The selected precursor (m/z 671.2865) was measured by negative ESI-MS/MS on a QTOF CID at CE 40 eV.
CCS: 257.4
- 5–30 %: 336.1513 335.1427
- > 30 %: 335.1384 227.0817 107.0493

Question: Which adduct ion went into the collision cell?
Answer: [2M-H]-
Question: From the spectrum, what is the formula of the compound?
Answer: C20H20N2O3
Question: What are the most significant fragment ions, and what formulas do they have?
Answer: 335.1384 C20H19N2O3-, 227.0817 C13H11N2O2-, 107.0493 C7H7O-
Question: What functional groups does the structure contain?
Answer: amide; benzene ring; pyridine
Question: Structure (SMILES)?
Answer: Cc1cccc(OC(C)CNC(=O)c2cc3ccccc3c(=O)[nH]2)c1
Question: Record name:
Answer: N-[2-(3-methylphenoxy)propyl]-1-oxo-1,2-dihydroisoquinoline-3-carboxamide
